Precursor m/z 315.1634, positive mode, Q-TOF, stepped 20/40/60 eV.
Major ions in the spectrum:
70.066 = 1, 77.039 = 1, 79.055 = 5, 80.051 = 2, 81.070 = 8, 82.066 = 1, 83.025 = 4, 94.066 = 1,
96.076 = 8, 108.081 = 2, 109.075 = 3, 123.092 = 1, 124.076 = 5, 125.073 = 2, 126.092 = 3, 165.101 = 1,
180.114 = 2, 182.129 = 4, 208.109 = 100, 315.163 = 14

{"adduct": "[M+H]+", "formula": "C14H20F2N4O2", "smiles": "Cc1noc(CC2CCCN(C(=O)NC3CC(F)(F)C3)C2)n1"}
